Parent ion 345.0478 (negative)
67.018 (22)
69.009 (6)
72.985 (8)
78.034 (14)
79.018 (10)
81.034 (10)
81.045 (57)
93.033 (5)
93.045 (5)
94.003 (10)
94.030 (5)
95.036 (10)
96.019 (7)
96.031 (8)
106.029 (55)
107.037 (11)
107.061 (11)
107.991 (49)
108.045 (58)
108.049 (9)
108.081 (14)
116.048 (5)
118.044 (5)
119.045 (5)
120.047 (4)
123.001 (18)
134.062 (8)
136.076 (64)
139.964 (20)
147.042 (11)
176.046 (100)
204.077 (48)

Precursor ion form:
[M-H]-
Formulas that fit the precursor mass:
C15H14N4O2S2 (-2.1 ppm), C15H20ClO3PS (-2.5 ppm), C14H19ClN2O2S2 (-7.4 ppm), C9H16FN2O9P (-7.7 ppm); 123 CHNOPSFCl formulas within 10 ppm
Which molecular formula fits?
C15H14N4O2S2
From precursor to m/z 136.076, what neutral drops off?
C7H3N3OS2
Moieties:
urea, furan, thiophene
Output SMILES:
O=C(Nc1nnc(-c2ccsc2)s1)N(Cc1ccoc1)C1CC1
Instrument:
Bruker timsTOF Pro 2
Energy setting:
60 eV
Collision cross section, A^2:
183.5
